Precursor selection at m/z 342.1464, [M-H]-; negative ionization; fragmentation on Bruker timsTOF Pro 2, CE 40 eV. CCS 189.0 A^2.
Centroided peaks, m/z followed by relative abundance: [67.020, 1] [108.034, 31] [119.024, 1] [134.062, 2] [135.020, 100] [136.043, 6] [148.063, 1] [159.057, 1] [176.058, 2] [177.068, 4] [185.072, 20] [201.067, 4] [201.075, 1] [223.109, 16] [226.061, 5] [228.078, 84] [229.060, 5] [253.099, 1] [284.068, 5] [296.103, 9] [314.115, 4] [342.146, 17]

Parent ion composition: C18H20N3O4-
Assign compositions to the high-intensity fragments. 228.078 C12H10N3O2-, 135.020 C6H3N2O2-, 108.034 C5H4N2O-
Identify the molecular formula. C18H21N3O4
From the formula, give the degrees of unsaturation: 10
Connectivity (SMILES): c1ccc(C(N)=O)cc1Oc1ccc(NC(=O)C(CC)OCC)cn1
